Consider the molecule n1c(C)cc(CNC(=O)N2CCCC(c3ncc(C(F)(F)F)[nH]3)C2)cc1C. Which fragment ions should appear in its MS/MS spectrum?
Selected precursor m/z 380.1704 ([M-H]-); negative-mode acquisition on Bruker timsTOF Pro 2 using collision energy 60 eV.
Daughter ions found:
{88.0008, 2};{129.0280, 3};{142.0353, 7};{148.0256, 8};{151.0679, 4};{158.0726, 4};{161.0335, 3};{174.0417, 2};{178.0789, 10};{198.0851, 13};{216.0756, 3};{218.0913, 100}
Collision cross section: 188.4
